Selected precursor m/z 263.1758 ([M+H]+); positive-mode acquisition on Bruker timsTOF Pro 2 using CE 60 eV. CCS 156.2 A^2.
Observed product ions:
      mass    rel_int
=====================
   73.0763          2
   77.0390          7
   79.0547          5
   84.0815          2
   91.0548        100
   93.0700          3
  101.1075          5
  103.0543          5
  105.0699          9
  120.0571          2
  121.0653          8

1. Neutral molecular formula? C15H22N2O2
2. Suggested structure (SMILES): COc1ccccc1CCC(=O)N1CCCNCC1
